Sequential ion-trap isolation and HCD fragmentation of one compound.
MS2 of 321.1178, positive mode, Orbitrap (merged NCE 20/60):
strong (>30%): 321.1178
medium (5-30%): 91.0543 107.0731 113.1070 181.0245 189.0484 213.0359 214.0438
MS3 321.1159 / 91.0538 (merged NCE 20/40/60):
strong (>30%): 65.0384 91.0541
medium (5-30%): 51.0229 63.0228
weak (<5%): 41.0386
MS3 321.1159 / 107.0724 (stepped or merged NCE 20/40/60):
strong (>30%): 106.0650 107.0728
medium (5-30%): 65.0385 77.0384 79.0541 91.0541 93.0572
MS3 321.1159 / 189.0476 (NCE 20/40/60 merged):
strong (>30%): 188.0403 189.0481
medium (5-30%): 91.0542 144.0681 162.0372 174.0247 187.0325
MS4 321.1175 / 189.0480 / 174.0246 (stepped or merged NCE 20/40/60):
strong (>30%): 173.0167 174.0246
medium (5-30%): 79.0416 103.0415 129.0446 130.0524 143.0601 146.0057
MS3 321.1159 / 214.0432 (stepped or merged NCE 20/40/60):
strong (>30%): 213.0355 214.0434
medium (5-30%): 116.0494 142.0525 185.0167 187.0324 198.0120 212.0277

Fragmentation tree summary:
C18H17N4S+, minus C11H10N4S gives C7H7+
C18H17N4S+, minus C11H8N3S gives C7H9N+
C18H17N4S+, minus C7H9N gives C11H8N3S+
Adduct	[M+H]+
Formula	C18H16N4S
Smiles	Cc1cccc(Nc2ncnc3c2sc2c(C)cc(C)nc23)c1
